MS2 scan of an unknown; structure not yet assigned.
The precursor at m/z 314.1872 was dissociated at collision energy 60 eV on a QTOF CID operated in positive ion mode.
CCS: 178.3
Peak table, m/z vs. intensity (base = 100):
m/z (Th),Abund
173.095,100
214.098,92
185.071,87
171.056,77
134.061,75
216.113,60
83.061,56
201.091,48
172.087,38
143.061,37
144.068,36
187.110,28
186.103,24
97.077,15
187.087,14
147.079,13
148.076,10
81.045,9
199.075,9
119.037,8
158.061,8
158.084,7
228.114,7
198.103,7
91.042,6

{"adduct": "[M+H]+", "neutral_mass": "313.1790", "precursor_ion": "C18H24N3O2+", "formula": "C18H23N3O2", "rdbe": "9", "smiles": "COc1ccc(-c2nccc(N(C)CC3CCCOC3)n2)cc1"}
